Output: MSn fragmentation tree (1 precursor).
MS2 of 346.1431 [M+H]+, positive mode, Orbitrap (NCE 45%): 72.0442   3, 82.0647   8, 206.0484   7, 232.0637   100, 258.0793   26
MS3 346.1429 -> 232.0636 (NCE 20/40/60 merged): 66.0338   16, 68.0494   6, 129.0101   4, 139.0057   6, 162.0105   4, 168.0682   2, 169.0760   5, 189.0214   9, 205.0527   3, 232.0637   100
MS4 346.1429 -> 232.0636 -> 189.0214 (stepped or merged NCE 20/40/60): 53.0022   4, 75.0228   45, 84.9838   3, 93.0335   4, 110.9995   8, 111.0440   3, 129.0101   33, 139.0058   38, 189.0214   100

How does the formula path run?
C17H21ClN5O+ -(C5H10N2O)-> C12H11ClN3+ -(C2H5N)-> C10H6ClN2+
What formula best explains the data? C17H20ClN5O. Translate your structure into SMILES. CNC(=O)CN1CCN(c2ccc(-c3ccccc3Cl)nn2)CC1.
